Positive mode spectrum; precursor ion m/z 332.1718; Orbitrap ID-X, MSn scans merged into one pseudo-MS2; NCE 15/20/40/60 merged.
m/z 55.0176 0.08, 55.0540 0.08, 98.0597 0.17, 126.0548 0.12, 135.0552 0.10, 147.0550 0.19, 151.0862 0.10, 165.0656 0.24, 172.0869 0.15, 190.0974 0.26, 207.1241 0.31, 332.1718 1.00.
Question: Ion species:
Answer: [M+H]+
Question: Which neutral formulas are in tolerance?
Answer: C16H21N5O3 (+0.3 ppm), C9H27ClN7O2P (-2.2 ppm), C13H27F2NO4S (+4.9 ppm); 19 CHNOPSFCl formulas within 5 ppm
Question: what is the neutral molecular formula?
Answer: C16H21N5O3
Question: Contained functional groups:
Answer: amide, lactam, pyridine, piperazine
Question: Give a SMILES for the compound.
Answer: NC(=O)c1cccnc1N1CCN(C(=O)C2CCNC(=O)C2)CC1
